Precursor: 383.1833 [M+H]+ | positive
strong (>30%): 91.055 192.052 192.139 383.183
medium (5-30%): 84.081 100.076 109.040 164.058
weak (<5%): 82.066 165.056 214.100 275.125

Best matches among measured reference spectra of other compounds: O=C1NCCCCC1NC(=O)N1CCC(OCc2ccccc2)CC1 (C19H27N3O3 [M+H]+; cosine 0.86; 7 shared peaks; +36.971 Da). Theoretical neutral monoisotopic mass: 382.1753. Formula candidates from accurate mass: C10H24FN10O3P (+1.5 ppm), C19H22N6O3 (+1.8 ppm), C23H26O5 (-5.2 ppm), C27H23FO (+7.1 ppm); 82 CHNOPSFCl formulas within 10 ppm. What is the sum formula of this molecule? C19H22N6O3. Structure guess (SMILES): Cn1ncc2c(=O)n(CC(=O)N3CCC(OCc4ccccc4)CC3)nnc21. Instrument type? Bruker timsTOF Pro 2. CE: 20 eV. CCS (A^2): 187.9.
